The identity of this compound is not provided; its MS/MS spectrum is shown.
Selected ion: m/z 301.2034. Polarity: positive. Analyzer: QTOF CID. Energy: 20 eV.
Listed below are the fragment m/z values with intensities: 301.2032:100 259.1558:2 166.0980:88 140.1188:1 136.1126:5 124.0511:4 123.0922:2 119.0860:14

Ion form [M+H]+; neutral M computed as 301.2034 - 1.0073 = 300.1961.
We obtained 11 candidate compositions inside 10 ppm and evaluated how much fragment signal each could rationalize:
C14H25FN4O2 -0.1 ppm, 98%
C17H24N4O +3.7 ppm, 100%
C14H28N4OS -7.5 ppm, 98%
Top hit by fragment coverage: C17H24N4O [+3.7 ppm, RDBE 8]
Main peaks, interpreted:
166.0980 C8H12N3O+, loss of C9H13N
136.1126 C9H14N+, loss of C8H11N3O
124.0511 C5H6N3O+, loss of C12H19N
119.0860 C9H11+, loss of C8H14N4O
Assign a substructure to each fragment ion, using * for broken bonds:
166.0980 *C(=O)Nc1cn(C)nc1C(C)C
136.1126 *NCCc1ccccc1C
124.0511 *C(=O)Nc1cn(C)nc1*
119.0860 *CCc1ccccc1C
Verdict: Cc1ccccc1CCNC(=O)Nc1cn(C)nc1C(C)C (formula C17H24N4O).
